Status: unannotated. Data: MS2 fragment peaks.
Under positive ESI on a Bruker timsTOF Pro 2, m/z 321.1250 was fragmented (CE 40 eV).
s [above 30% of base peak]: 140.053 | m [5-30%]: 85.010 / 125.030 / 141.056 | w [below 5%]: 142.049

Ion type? [M+H]+. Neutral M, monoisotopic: 320.1170. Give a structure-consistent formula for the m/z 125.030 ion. C6H7NS+. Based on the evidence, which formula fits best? C14H19F3N2OS. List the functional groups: amide, thiazole, trifluoromethyl. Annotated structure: CCc1nc(C(C)NC(=O)C2(C(F)(F)F)CCCC2)cs1. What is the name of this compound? N-[1-(2-ethyl-1,3-thiazol-4-yl)ethyl]-1-(trifluoromethyl)cyclopentane-1-carboxamide.
